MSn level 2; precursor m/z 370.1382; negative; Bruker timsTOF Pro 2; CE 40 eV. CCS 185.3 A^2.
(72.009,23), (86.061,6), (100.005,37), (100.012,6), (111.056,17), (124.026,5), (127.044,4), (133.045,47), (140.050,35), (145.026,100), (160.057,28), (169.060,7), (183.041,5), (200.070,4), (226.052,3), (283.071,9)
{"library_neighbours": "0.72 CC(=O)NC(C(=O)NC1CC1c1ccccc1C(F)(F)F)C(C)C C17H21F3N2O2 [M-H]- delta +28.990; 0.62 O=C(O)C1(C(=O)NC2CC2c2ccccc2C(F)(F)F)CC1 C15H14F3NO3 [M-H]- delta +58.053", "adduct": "[M-H]-", "candidate_formulas": "C17H20F3N3O3 (-0.5 ppm), C11H22FN5O8 (+0.6 ppm), C21H23FNO2P (+1.2 ppm); 82 CHNOPSFCl formulas within 10 ppm", "formula": "C17H20F3N3O3", "fragments": "160.057 C10H7FN-, 145.026 C7H4F3-, 140.050 C10H6N-, 133.045 C9H6F-, 111.056 C5H7N2O-", "smiles": "O=C(NCC(=O)N1CCOCC1)NC1CC1c1ccccc1C(F)(F)F"}
